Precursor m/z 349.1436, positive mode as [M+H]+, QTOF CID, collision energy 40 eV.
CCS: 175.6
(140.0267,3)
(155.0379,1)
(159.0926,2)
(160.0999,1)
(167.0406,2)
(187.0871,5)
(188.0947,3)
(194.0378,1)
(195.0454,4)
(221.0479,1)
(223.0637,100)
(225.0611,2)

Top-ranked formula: C17H21ClN4O2
Identify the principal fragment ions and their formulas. 223.0637 C11H12ClN2O+, 187.0871 C11H11N2O+, 140.0267 C7H7ClN+
Which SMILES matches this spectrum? CC(C)(C)c1noc(CNc2cc(N3CCCC3=O)ccc2Cl)n1
What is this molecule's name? 1-(3-{[(3-tert-butyl-1,2,4-oxadiazol-5-yl)methyl]amino}-4-chlorophenyl)pyrrolidin-2-one
